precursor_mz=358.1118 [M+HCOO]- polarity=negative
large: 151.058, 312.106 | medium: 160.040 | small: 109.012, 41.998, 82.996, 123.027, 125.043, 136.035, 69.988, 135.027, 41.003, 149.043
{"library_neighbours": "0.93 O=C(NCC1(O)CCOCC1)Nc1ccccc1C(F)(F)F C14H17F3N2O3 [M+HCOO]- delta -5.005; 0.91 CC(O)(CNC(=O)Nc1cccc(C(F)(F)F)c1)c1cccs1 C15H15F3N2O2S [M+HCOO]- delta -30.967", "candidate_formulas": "C18H19NO2S (-0.2 ppm), C10H15N7O5 (+0.4 ppm), C9H21FN5O2PS (-0.5 ppm), C9H19N3O9 (+4.7 ppm); 20 CHNOPSFCl formulas within 5 ppm", "formula": "C18H19NO2S", "fragments": "312.106 C18H18NO2S-; 160.040 C9H6NO2-; 151.058 C9H11S-", "neutral_losses": "CH2O2 (formic acid from the adduct) to 312.106", "diagnostic_ions": "41.998 = cyanate", "smiles": "O=C(C)c1cccc(NC(=O)c2csc3c2CCC(C)C3)c1", "instrument": "Orbitrap ID-X, MSn scans merged into one pseudo-MS2", "collision_energy": "NCE 15/20/40/60 merged"}
